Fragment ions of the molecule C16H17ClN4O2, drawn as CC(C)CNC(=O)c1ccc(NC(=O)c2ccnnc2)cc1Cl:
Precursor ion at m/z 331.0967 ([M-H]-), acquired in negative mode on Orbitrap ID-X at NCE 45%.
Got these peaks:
M/Z = 41.9982 79.0296 126.0110 151.9904 331.0951
Relative intensity = 8 100 24 14 10
